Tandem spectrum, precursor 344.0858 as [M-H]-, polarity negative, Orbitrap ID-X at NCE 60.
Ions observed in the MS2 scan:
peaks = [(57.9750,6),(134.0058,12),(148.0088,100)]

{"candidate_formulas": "C11H18ClF6NO2 (+0.1 ppm), C20H15N3OS (-1.5 ppm), C22H16ClNO (+3.0 ppm), C9H17F6N3O2S (-4.3 ppm); 44 CHNOPSFCl formulas within 5 ppm", "formula": "C20H15N3OS", "smiles": "c1cccc2nc(NN=Cc3cccc(Oc4ccccc4)c3)sc12"}
